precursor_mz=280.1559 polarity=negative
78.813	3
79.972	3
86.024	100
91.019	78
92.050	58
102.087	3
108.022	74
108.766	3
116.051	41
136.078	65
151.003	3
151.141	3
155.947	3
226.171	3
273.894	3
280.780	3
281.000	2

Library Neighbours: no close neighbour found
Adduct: [M-H]-
Candidate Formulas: C15H23NO4 (+1.7 ppm), C16H19N5 (-3.1 ppm), C10H24ClN5O2 (+4.7 ppm), C9H24N5O3P (+5.3 ppm), C16H24FNS (+6.5 ppm); 12 CHNOPSFCl formulas within 10 ppm
Formula: C15H23NO4
Fragments: 108.022 C6H4O2-, 91.019 C6H3O-, 86.024 C3H4NO2-
Groups: carboxylic acid, amide
Smiles: CCOC1CC(NC(=O)C2CC=CC2)(C(=O)O)C1(C)C
Instrument: Bruker timsTOF Pro 2
Collision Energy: 60 eV
Ccs: 182.5
